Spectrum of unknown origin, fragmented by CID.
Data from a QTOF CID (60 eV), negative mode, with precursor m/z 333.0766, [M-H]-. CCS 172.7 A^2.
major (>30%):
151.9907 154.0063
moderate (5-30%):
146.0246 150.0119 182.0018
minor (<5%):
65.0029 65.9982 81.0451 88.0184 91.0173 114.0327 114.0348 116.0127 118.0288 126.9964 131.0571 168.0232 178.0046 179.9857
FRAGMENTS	182.0018 C8H5ClNO2-; 154.0063 C7H5ClNO-; 151.9907 C7H3ClNO-; 150.0119 C8H5ClN-; 146.0246 C8H4NO2-; 116.0127 C7H2NO-; 81.0451 C4H5N2-; 65.9982 C3NO-
FORMULA	C15H15ClN4O3
SMILES	Cn1nccc1CNC(=O)CN1C(=O)COc2ccc(Cl)cc21
